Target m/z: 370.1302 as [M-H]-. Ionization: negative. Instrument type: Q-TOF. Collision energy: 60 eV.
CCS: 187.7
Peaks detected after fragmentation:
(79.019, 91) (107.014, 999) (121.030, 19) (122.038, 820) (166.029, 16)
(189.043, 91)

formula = C20H21NO6
smiles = c1cccc(COc2ccc(C(=O)N3CCOCC3C(=O)O)cc2OC)c1
name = 4-[4-(benzyloxy)-3-methoxybenzoyl]morpholine-3-carboxylic acid
